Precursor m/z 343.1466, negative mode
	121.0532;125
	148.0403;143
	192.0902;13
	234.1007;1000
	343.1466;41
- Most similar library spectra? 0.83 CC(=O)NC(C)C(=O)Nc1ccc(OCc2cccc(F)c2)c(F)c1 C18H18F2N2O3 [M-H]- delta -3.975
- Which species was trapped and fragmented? [M-H]-
- Formulas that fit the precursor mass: C13H29ClN2O4S (+0.6 ppm), C19H21FN2O3 (+0.7 ppm), C17H23F3N2S (+1.4 ppm), C16H28ClF3S (-3.9 ppm), C16H31Cl2FS (+9.1 ppm); 62 CHNOPSFCl formulas within 10 ppm
- Which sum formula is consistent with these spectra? C19H21FN2O3
- Assign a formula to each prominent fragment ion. 234.1007 C12H14N2O3-, 148.0403 C8H6NO2-, 121.0532 C7H7NO-
- Rings/DBs: 10
- Anyone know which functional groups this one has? amide; benzene ring; aryl fluoride
- Structure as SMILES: CC(=O)NC(C)C(=O)Nc1ccc(OCc2cccc(F)c2)cc1C
- Instrument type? Bruker timsTOF Pro 2
- Collision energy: 20 eV
- Collision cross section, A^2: 194.2
